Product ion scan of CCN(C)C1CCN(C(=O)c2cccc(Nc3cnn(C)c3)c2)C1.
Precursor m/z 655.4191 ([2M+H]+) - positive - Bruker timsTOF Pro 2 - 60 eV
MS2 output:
155.0606:4[C10H7N2+] 172.0865:7[C10H10N3+] 200.0825:100[C11H10N3O+] 269.1396:21[C15H17N4O+] 300.1821:4[C16H22N5O+] 328.2124:33[C18H26N5O+]
Collision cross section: 248.3
